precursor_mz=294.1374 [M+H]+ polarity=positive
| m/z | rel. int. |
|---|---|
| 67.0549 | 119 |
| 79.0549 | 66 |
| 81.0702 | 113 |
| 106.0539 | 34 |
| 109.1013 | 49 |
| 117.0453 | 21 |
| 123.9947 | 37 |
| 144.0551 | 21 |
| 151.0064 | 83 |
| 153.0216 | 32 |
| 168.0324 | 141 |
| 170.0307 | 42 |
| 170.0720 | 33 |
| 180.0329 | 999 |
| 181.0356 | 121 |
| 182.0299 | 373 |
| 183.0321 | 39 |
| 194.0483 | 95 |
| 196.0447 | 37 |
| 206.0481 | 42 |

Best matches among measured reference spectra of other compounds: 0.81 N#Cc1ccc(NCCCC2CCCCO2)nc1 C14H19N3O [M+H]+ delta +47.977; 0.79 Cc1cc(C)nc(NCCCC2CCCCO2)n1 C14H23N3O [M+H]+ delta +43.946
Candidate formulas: C12H23NO5S (+1.5 ppm), C15H20ClN3O (+2.2 ppm), C16H15N5O (+8.4 ppm), C8H16F5N5O (+8.9 ppm), C18H16FN3 (-9.2 ppm); 24 CHNOPSFCl formulas within 10 ppm
What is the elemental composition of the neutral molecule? C15H20ClN3O
Any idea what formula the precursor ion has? C15H21ClN3O+
Putative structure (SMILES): Cc1nc(N2CCCC(CCO)CC2)c(Cl)cc1C#N
Which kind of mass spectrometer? Bruker timsTOF Pro 2
Which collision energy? 40 eV
CCS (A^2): 166.8
